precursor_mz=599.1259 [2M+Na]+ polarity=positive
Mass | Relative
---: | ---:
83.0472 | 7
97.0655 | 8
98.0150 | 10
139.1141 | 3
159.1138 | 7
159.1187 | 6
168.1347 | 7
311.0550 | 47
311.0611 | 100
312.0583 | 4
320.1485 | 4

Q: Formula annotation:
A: C13H12N4O2S
Q: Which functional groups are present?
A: sulfonamide, benzene ring
Q: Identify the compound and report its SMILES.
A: O=S(=O)(Nc1ncnn1C)c1ccc2ccccc2c1
Q: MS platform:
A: Bruker timsTOF Pro 2
Q: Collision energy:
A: 40 eV
Q: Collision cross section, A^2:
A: 240.6
